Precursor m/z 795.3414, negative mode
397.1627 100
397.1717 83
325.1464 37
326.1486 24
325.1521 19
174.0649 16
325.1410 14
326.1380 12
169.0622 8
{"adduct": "[2M-H]-", "formula": "C24H22N4O2", "precursor_ion": "C48H43N8O4-", "rdbe": "16", "smiles": "CC(Oc1ccc(-c2ccccc2)cc1)C(=O)Nc1cccc(-c2nncn2C)c1", "name": "2-{[1,1'-biphenyl]-4-yloxy}-N-[3-(4-methyl-4H-1,2,4-triazol-3-yl)phenyl]propanamide", "instrument": "Bruker timsTOF Pro 2", "collision_energy": "40 eV", "ccs": "278.8"}
